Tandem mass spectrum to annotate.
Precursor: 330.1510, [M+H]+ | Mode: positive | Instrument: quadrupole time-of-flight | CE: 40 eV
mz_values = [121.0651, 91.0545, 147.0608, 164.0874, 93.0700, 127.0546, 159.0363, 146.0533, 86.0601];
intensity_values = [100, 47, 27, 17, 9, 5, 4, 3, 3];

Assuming [M+H]+, what neutral mass results? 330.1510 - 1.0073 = 329.1437 Da.
Mass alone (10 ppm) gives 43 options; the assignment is C19H20FNO3, error +3.0 ppm, RDBE 10.
Given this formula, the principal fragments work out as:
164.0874 C10H11FN+, loss of C9H10O3
147.0608 C10H8F+, loss of C9H13NO3
121.0651 C8H9O+, loss of C11H12FNO2
93.0700 C7H9+, loss of C12H12FNO3
91.0545 C7H7+, loss of C12H14FNO3; benzyl/tropylium
For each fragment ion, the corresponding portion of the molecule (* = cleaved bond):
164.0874 *C1CC(c2ccc(F)cc2)N(*)C1
121.0651 *Cc1ccccc1OC
93.0700 *Cc1ccccc1*
91.0545 *Cc1ccccc1*
Spectrum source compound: COc1ccccc1CC(=O)N1CC(O)CC1c1ccc(F)cc1, C19H20FNO3.
